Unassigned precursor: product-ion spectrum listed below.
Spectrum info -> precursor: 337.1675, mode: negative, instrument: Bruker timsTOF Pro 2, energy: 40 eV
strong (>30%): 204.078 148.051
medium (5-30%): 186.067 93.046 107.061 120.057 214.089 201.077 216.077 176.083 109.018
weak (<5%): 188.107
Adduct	[M-H]-
Formula	C19H22N4O2
Smiles	Cc1nccc(CNC(=O)C2CC(=O)N(C(C)c3ccccc3)C2)n1
